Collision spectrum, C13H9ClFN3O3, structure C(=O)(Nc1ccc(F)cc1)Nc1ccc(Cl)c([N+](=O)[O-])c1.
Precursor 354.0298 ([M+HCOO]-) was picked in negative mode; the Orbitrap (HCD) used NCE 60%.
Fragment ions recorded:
30-100%	45.9930 [NO2-] 170.9965 [C6H4ClN2O2-]
5-30%	140.9984
0-5%	110.0409 [C6H5FN-] 123.9957 [C6H3ClN-]
